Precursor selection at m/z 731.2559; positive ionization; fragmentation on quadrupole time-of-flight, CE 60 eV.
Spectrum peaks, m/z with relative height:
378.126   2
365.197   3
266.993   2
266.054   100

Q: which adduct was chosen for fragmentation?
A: [2M+Na]+
Q: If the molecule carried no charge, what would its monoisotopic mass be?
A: 354.1328
Q: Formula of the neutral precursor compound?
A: C18H18N4O4
Q: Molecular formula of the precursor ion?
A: C36H36N8NaO8+
Q: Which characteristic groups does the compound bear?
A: carboxylic acid; amide; benzene ring; piperidine
Q: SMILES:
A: O=C(Nc1cccc(C(=O)N2CCCCC2C(=O)O)c1)c1cnccn1
Q: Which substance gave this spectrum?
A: 1-[3-(pyrazine-2-amido)benzoyl]piperidine-2-carboxylic acid
